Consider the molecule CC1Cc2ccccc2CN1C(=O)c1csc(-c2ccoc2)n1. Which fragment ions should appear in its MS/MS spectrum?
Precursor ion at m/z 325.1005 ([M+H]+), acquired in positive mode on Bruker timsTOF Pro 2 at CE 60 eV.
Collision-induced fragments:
(78.0347 0.11); (84.9750 0.09); (91.0549 0.59); (94.9956 0.14); (98.9905 0.07);
(103.0548 0.02); (106.0293 1.00); (110.9905 0.04); (115.0548 0.10); (116.0624 0.16);
(117.0615 0.03); (118.0292 0.13); (122.0064 0.35); (122.9904 0.06); (128.0626 0.04);
(129.0704 0.10); (131.0864 0.06); (150.0013 0.88); (177.9962 0.74); (196.0065 0.04)
